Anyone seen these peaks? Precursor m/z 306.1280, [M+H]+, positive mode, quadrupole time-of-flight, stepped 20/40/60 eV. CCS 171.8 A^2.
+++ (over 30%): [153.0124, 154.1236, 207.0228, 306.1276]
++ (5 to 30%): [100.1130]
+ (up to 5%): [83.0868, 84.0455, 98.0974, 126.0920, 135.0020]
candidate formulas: C15H19N3O2S (+3.0 ppm), C12H18ClF2N5 (-3.8 ppm), C8H19F3N5O2P (-7.0 ppm), C9H22Cl2FN5O (+7.1 ppm), C12H15N7O3 (-9.5 ppm); 41 CHNOPSFCl formulas within 10 ppm
formula: C15H19N3O2S
fragments: 207.0228 C9H7N2O2S+, 154.1236 C9H16NO+, 153.0124 C6H5N2OS+, 126.0920 C7H12NO+, 100.1130 C6H14N+, 98.0974 C6H12N+
smiles: CC1CCCCN1C(=O)CCn1cnc2sccc2c1=O
name: 3-[3-(2-methylpiperidin-1-yl)-3-oxopropyl]-3H,4H-thieno[2,3-d]pyrimidin-4-one
